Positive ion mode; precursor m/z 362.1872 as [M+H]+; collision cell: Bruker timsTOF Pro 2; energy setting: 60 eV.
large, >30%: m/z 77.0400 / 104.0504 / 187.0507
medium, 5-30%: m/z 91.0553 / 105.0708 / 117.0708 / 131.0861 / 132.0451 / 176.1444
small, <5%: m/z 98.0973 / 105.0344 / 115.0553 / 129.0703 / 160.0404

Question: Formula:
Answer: C22H23N3O2
Question: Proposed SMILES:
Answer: O=C(c1nn(-c2ccccc2)cc1O)N1CCCC(c2ccccc2)CC1
